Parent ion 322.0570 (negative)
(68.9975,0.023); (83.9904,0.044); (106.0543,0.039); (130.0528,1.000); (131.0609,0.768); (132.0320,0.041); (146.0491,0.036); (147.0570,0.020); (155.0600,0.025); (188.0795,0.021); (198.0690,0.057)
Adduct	[M+Cl]-
Candidate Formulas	C10H9N9O2 (-1.1 ppm), C12H12F3N3O2 (-2.0 ppm), C15H11F2N3O (+2.0 ppm), C18H10FN3 (+6.0 ppm); 36 CHNOPSFCl formulas within 10 ppm
Formula	C12H12F3N3O2
Precursor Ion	C12H12ClF3N3O2-
Fragments	131.0609 C8H7N2-; 130.0528 C8H6N2-
Rdbe	7
Smiles	FC(F)(F)C(O)CNC(=O)c1ccc2cncn2c1C
Instrument	Bruker timsTOF Pro 2
Collision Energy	60 eV
Ccs	222.6
